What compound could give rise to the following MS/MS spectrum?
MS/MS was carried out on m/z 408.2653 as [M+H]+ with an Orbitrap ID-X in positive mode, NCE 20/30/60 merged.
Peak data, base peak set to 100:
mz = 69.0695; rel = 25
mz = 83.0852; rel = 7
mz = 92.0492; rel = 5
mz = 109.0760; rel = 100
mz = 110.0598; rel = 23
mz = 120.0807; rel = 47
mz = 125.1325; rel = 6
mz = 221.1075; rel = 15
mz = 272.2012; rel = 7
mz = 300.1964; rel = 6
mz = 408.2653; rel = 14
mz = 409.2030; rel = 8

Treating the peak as [M+H]+ leaves a neutral of 408.2653 - 1.0073 = 407.2580 Da.
Even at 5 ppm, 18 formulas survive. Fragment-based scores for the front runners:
C22H34FN3O3 -1.0 ppm, 91%
C16H35FN7O2P +1.6 ppm, 97%
C25H33N3O2 +1.8 ppm, 97%
C15H31F2N9O2 +2.8 ppm, 91%
Rather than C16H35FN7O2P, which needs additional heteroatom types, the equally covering C25H33N3O2 is selected (+1.8 ppm, RDBE 11).
Product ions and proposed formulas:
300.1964 C19H26NO2+, loss of C6H8N2
272.2012 C18H26NO+, loss of C7H8N2O
221.1075 C15H13N2+, loss of C10H21NO2
125.1325 C9H17+, loss of C16H17N3O2
120.0807 C8H10N+, loss of C17H24N2O2; phenylalanine immonium
110.0598 C6H8NO+, loss of C19H26N2O
109.0760 C6H9N2+, loss of C19H25NO2
83.0852 C6H11+, loss of C19H23N3O2
69.0695 C5H9+, loss of C20H25N3O2
What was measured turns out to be CC(C)C1CCC(C(=O)NC(Cc2ccccc2)C(=O)NCc2ccccn2)CC1, i.e. C25H33N3O2.
